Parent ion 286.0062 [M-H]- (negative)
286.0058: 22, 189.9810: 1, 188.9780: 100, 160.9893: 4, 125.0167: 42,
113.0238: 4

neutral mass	287.0131
formula	C10H10ClN3O3S
fragments	188.9780 C7H6ClO2S-; 125.0167 C7H6Cl-
rdbe	7
smiles	Cn1c(O)nnc1S(=O)(=O)Cc1ccc(Cl)cc1
name	5-[(4-chlorophenyl)methanesulfonyl]-4-methyl-4H-1,2,4-triazol-3-ol
instrument	Bruker timsTOF Pro 2
collision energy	20 eV
ccs	158.2
